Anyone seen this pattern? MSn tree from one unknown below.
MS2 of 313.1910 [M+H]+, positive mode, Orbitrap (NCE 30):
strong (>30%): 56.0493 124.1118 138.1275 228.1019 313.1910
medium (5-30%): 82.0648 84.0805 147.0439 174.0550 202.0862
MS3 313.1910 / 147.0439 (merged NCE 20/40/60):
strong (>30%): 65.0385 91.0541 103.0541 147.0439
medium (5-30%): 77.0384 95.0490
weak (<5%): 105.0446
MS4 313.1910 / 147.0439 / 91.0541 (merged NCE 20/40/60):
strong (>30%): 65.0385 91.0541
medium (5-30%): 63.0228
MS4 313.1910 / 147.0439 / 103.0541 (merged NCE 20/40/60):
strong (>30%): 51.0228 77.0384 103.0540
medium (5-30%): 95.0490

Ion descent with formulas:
C19H25N2O2+, minus C10H18N2 gives C9H7O2+, minus C2O2 gives C7H7+
C19H25N2O2+, minus C10H18N2 gives C9H7O2+, minus CO2 gives C8H7+
- Top-ranked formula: C19H24N2O2
- State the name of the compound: 4-(1',4-bipiperidin-1-yl)-2H-chromen-2-one
- Output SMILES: O=c1cc(N2CCC(N3CCCCC3)CC2)c2ccccc2o1
